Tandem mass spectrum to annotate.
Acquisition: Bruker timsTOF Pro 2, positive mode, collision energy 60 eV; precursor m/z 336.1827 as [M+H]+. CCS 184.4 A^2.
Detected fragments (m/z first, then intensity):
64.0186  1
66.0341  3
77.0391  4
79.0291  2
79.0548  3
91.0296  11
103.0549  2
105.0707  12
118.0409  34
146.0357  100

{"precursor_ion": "C19H22N5O+", "formula": "C19H21N5O", "rdbe": "12", "groups": "amide; tertiary amine; benzene ring; piperazine; pyrazole; pyrimidine", "smiles": "Cc1cccc(CN2CCN(C(=O)c3cnn4cccnc34)CC2)c1", "name": "1-[(3-methylphenyl)methyl]-4-{pyrazolo[1,5-a]pyrimidine-3-carbonyl}piperazine"}
